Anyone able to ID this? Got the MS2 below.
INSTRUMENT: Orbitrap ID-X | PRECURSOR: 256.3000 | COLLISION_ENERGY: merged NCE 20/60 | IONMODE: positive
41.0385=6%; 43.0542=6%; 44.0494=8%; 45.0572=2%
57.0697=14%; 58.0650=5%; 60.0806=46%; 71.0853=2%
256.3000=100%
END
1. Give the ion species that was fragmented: [M]+
2. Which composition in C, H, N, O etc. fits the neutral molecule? C17H38N+
3. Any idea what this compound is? Trimethyltetradecylammonium
4. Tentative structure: C(CCCC)CCCCCCCCC[N+](C)(C)C
